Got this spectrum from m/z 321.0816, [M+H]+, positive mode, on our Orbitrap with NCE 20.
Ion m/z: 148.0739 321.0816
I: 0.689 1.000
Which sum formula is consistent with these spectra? C14H13FN4O2S. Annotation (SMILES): Cc1nc2c(NS(=O)(=O)c3ccc(F)c(C)c3)cccn2n1. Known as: 4-FLUORO-3-METHYL-N-{2-METHYL-[1,2,4]TRIAZOLO[1,5-A]PYRIDIN-8-YL}BENZENE-1-SULFONAMIDE.
